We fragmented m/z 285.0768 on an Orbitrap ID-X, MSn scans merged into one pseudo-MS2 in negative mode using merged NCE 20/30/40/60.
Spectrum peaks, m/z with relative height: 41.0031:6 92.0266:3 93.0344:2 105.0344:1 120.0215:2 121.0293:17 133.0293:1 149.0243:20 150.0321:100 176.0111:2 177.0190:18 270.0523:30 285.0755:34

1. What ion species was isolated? [M-H]-
2. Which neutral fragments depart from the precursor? CH3 (a methyl radical) to 270.0523
3. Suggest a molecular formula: C16H14O5
4. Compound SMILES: COc1c(C=CC(=O)c2ccc(O)cc2)ccc(O)c1O
5. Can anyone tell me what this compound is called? Licochalcone B
